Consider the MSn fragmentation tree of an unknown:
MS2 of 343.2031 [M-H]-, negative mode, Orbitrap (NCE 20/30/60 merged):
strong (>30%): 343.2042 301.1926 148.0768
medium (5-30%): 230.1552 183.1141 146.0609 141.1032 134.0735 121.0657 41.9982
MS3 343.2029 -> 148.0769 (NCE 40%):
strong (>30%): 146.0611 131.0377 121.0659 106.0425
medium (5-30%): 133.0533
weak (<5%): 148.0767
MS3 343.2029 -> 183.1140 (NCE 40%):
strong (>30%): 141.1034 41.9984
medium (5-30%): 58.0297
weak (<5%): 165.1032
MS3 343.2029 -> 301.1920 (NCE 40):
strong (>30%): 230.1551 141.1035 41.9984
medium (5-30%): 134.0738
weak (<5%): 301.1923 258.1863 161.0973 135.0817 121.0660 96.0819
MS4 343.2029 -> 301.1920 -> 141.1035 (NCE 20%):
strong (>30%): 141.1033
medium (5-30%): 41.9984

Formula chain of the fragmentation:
C20H27N2O3- -(C11H17NO2)-> C9H10NO-
C20H27N2O3- -(C11H12O)-> C9H15N2O2-
C20H27N2O3- -(C2H2O)-> C18H25N2O2- -(C11H12O)-> C7H13N2O-
FORMULA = C20H28N2O3
SMILES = CCc1cccc2c1OCCC2NC(=O)C1(NC(C)=O)CCCCC1
